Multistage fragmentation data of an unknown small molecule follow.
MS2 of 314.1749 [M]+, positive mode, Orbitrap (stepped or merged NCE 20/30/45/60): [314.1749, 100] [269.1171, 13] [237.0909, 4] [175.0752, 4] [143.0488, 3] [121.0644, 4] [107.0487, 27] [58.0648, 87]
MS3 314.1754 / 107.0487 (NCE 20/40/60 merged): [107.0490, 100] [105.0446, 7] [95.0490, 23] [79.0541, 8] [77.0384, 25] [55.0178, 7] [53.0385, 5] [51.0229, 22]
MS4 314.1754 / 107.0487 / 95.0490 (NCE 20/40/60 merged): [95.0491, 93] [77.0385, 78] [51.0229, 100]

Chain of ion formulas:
C19H24NO3+, minus C12H17NO2 gives C7H7O+, minus C gives C6H7O+
Q: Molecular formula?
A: C19H24NO3+
Q: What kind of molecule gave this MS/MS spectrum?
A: Isoquinolines and derivatives
Q: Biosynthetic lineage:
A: Alkaloids; Tyrosine alkaloids; Isoquinoline alkaloids
Q: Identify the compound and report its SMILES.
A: COc1cc2c(cc1O)CC[N+](C)(C)C2Cc1ccc(O)cc1
Q: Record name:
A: Lotusine
Q: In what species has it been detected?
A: Nelumbo nucifera, Magnolia officinalis
